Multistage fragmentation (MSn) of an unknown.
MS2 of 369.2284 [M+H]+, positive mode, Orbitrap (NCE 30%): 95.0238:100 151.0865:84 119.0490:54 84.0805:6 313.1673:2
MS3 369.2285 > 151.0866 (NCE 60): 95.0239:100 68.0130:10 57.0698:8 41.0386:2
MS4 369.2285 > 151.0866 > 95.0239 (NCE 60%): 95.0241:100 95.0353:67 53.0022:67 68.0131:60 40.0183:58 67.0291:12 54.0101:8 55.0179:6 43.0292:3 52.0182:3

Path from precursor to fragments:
C21H29N4O2+ -(C13H18N2O)-> C8H11N2O+ -(C4H8)-> C4H3N2O+
Q: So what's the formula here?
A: C21H28N4O2
Q: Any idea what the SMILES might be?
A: Cc1ccccc1C(=O)NC1CCN(C(=O)c2cnn(C(C)(C)C)c2)CC1
